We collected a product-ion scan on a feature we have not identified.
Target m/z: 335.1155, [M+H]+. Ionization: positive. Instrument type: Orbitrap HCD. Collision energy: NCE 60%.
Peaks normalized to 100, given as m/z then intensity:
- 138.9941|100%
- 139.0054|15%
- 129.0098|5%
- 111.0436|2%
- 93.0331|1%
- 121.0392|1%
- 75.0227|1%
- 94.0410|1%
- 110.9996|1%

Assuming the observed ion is [M+H]+, M is 335.1155 - 1.0073 = 334.1082 Da.
Got 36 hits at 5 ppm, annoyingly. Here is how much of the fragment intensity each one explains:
C16H19N2O4P -0.1 ppm, 100%
C17H19ClN2O3 -0.6 ppm, 100%
C15H15FN4O4 +1.5 ppm, 100%
Spectrum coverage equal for C17H19ClN2O3 and C16H19N2O4P. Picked C17H19ClN2O3, -0.6 ppm, RDBE 9.
Main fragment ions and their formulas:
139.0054 C6H4ClN2+, loss of C11H16O3
138.9941 C7H4ClO+, loss of C10H16N2O2
The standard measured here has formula C17H19ClN2O3 and structure Clc1ccccc1C(=O)NN1C(=O)C2CCC(C)(C1=O)C2(C)C.
